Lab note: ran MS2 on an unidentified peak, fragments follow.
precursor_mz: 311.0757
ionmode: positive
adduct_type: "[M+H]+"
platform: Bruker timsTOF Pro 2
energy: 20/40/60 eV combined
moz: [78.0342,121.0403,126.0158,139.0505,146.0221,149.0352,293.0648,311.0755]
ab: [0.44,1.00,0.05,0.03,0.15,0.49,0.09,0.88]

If [M+H]+ is correct, the neutral compound is 311.0757 - 1.0073 = 310.0684 Da.
Taking C13H9F3N4O2 from the 67 candidates at 10 ppm (+2.1 ppm error, RDBE 10).
Interpretation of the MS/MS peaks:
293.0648 C13H8F3N4O+, loss of water (H2O)
149.0352 C7H5N2O2+, loss of C6H5F3N2
146.0221 C6H3F3N+, loss of C7H7N3O2
78.0342 C5H4N+, loss of C8H6F3N3O2
What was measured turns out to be NC(=O)c1ccc(C(=O)Nc2cc(C(F)(F)F)ccn2)nc1, i.e. C13H9F3N4O2.
